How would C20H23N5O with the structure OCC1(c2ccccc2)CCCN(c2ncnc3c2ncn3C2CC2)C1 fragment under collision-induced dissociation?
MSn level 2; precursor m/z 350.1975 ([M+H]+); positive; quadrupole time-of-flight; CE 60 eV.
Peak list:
Tall (>30%):
91.054 / 129.070 / 148.064 / 160.071 / 188.094
Medium (5-30%):
128.062 / 174.078 / 200.093
